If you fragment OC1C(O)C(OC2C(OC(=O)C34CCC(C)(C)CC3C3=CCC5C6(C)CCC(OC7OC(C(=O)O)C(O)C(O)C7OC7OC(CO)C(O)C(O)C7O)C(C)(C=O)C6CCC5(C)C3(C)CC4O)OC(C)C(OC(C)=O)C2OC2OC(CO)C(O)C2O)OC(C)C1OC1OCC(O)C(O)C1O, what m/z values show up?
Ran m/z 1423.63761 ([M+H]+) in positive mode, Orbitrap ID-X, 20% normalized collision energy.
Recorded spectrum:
strong (>30%): 111.04401 189.07585 [C8H13O5+]
medium (5-30%): 83.04897 [C5H7O+] 171.06514 [C8H11O4+] 317.12320 335.13321
